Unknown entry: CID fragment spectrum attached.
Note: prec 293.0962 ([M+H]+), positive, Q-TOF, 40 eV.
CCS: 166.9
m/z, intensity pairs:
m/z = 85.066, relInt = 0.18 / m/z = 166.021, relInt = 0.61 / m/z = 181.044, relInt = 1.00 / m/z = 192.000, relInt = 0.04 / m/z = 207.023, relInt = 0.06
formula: C14H16N2O3S
smiles: COc1cccc2sc(NC(=O)C3CCCCO3)nc12
